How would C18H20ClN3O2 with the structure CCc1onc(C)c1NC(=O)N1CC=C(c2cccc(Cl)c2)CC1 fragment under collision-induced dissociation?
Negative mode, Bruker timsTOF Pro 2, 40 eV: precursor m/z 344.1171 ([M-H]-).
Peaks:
strong (>30%): 112.040 84.045 [C4H6NO-] 152.061 245.052
medium (5-30%): 190.042 124.027 111.032 259.062 97.040 [C4H5N2O-]
weak (<5%): 218.035
Collision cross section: 210.7
